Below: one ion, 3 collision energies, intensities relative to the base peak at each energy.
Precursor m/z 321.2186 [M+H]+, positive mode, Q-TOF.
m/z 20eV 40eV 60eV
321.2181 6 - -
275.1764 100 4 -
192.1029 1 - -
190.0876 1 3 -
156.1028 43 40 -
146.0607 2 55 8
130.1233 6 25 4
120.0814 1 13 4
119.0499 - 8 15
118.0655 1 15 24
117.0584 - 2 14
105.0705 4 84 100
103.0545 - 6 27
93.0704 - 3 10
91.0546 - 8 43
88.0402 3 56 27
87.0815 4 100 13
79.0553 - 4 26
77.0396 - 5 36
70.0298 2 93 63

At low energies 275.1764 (C16H23N2O2+) dominates the spectrum; 105.0705 (C8H9+) does so at high energies.
Fragment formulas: 275.1764 C16H23N2O2+, 156.1028 C8H14NO2+, 146.0607 C9H8NO+, 130.1233 C7H16NO+, 120.0814 C8H10N+, 119.0499 C8H7O+, 118.0655 C8H8N+, 117.0584 C8H7N+. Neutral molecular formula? C18H28N2O3. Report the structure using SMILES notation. c1cccc(COCC)c1CNC(=O)N1CCOC(C)(CC)C1.
